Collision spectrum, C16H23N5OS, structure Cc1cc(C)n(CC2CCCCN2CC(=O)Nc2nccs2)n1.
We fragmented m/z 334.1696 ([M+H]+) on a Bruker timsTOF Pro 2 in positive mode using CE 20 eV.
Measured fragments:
strong (>30%): 206.1657 [C12H20N3+] 238.1014 [C11H16N3OS+] 334.1698 [C16H24N5OS+]
medium (5-30%): 110.0973 [C7H12N+] 138.0918 [C8H12NO+]
weak (<5%): 210.1061 [C10H16N3S+] 234.1606 [C13H20N3O+] 240.0984
Ion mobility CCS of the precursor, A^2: 178.5
